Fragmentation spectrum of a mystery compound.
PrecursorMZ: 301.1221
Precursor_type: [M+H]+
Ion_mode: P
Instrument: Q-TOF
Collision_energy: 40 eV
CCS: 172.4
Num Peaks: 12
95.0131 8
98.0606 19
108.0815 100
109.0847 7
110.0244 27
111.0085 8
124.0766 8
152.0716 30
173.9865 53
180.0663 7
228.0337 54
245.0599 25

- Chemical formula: C13H20N2O4S
- SMILES: CC(C)(C)NS(=O)(=O)c1ccc(C(=O)N2CCCC2)o1
